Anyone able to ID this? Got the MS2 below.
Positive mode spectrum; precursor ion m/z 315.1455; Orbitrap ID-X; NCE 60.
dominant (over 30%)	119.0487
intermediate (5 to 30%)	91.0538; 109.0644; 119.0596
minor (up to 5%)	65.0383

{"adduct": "[M+H]+", "formula": "C16H18N4O3", "smiles": "COCCNC(=O)c1nccnc1NC(=O)c1ccc(C)cc1", "name": "N-(2-METHOXYETHYL)-3-(4-METHYLBENZAMIDO)PYRAZINE-2-CARBOXAMIDE"}
